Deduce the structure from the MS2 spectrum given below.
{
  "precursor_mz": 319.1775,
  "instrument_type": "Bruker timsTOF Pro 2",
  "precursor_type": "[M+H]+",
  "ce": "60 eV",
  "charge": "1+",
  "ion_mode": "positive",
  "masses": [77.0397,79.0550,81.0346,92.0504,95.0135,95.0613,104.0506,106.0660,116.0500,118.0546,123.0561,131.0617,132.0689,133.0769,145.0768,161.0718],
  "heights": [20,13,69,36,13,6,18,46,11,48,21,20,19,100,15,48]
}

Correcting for [M+H]+, the parent compound comes out at 319.1775 - 1.0073 = 318.1702 Da.
formula_candidates=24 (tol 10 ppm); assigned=C16H22N4O3; error=+3.2 ppm; rdbe=8
Peak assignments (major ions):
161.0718 C9H9N2O+, loss of C7H14N2O2
133.0769 C8H9N2+, loss of C8H14N2O3
123.0561 C6H7N2O+, loss of C10H16N2O2
118.0546 C7H6N2+, loss of C9H17N2O3
81.0346 C5H5O+, loss of C11H18N4O2
For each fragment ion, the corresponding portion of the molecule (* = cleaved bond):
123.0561 *Cc1cn(C)nc1C(*)=O
81.0346 *Cc1ccoc1
The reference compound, COC1CCN(Cc2cn(C)nc2C(=O)NCc2ccoc2)C1, has the formula C16H22N4O3.
